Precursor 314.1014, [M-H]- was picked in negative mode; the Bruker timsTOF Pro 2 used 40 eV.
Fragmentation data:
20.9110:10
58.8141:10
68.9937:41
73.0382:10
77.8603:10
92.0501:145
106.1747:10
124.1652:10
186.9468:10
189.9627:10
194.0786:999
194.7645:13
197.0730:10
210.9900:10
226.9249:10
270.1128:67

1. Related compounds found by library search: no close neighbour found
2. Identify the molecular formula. C15H16F3NO3
3. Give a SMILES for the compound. O=C(O)c1cccc(NC(=O)C2CCCC(C(F)(F)F)C2)c1
